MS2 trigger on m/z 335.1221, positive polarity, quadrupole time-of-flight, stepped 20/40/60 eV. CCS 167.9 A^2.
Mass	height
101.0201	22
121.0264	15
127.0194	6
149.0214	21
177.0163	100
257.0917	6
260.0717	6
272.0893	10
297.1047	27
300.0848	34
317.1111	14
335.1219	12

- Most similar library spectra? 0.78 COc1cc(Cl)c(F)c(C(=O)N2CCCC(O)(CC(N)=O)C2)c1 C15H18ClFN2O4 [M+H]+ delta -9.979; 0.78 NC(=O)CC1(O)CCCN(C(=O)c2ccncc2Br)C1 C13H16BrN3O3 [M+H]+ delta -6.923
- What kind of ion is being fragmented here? [M+H]+
- Give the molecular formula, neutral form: C14H17F3N2O4
- Top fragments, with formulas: 300.0848 C14H13F3NO3+; 297.1047 C14H15F2N2O3+; 177.0163 C7H4F3O2+
- Substructures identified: amide, alcohol, piperidine, furan, trifluoromethyl
- Annotation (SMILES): Cc1cc(C(=O)N2CCCC(O)(CC(N)=O)C2)c(C(F)(F)F)o1
